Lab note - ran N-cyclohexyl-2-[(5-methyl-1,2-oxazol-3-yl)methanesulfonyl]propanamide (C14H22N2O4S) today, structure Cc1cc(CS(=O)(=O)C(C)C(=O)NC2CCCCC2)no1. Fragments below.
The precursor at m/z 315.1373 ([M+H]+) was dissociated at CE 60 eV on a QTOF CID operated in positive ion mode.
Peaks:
96.045 100 C5H6NO+
97.052 46 C5H7NO+
82.029 26 C4H4NO+
74.060 13 C3H8NO+
83.086 12 C6H11+
78.034 5 C5H4N+
68.049 5 C4H6N+
80.050 4 C5H6N+
82.065 4 C5H8N+
67.054 3 C5H7+
81.034 3 C5H5O+
77.039 2
96.082 2 C6H10N+
79.054 2 C6H7+
67.043 2 C4H5N+
112.039 2
CCS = 172.4
